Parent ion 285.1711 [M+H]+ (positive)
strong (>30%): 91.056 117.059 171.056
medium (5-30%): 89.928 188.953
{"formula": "C16H20N4O", "smiles": "NCC1CCC(NC(=O)c2ccnn2-c2ccccc2)C1", "instrument": "Bruker timsTOF Pro 2", "collision_energy": "40 eV", "ccs": "218.2"}
